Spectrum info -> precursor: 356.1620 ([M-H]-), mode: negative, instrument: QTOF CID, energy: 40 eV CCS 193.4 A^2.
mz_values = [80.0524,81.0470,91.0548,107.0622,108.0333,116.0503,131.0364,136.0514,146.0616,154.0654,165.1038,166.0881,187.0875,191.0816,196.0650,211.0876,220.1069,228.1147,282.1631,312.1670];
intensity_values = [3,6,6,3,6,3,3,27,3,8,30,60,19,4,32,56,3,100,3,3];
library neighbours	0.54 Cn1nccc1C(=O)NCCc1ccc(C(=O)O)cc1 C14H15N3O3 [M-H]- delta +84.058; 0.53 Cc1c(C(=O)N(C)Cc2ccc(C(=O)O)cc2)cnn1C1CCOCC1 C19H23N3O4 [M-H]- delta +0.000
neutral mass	357.1689
formula	C19H23N3O4
fragments	228.1147 C13H14N3O-, 211.0876 C13H11N2O-, 166.0881 C9H12NO2-
smiles	Cc1c(C(=O)N(CC(=O)O)Cc2ccccc2)cnn1C1CCOCC1
